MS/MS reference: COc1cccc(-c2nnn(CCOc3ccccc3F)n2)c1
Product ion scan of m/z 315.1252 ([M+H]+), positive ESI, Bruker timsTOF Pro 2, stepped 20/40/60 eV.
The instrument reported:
75.0231 13 C6H3+
91.0545 56 C7H7+
95.0295 31 C6H4F+
109.0451 48 C7H6F+
111.0608 16 C7H8F+
121.0650 13 C8H9O+
134.0604 27
139.0557 66 C8H8FO+
149.0712 13
177.0776 23 C8H9N4O+
315.1257 100 C16H16FN4O2+
Ion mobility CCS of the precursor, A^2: 172.4
